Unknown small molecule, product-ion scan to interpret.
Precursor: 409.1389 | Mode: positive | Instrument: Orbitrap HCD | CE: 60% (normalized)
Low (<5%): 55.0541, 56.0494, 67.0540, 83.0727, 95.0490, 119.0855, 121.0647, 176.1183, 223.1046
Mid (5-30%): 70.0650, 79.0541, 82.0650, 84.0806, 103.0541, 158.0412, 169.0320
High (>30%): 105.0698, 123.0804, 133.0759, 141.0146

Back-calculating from [M+H]+, 409.1389 - 1.0073 yields a neutral mass of 408.1316 Da.
Elemental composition C20H22F2N2O3S (-0.7 ppm, RDBE 10), picked from 94 formulas within 5 ppm.
Key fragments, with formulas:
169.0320 C8H9O2S+, loss of C12H14F2N2O
158.0412 C7H6F2NO+, loss of C13H17NO2S
141.0146 C7H3F2O+, loss of C13H20N2O2S
105.0698 C8H9+, loss of C12H14F2N2O3S
103.0541 C8H7+, loss of C12H16F2N2O3S
84.0806 C5H10N+, loss of C15H13F2NO3S
70.0650 C4H8N+, loss of C16H15F2NO3S; pyrrolinium (proline/pyrrolidine immonium)
The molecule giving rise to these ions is Cc1ccc(C)c(S(=O)(=O)N2CCCC2CNC(=O)c2c(F)cccc2F)c1 (C20H22F2N2O3S).
